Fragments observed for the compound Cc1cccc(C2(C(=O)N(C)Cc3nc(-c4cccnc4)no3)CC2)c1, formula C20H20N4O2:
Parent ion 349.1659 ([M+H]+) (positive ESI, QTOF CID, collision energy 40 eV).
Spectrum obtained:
78.0338, 2.2
91.0544, 18.0
105.0450, 77.4
115.0546, 3.5
116.0623, 7.7
121.0399, 2.2
129.0702, 7.0
131.0861, 100.0
148.0510, 2.8
161.0590, 3.2
349.1655, 3.2
CCS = 187.4
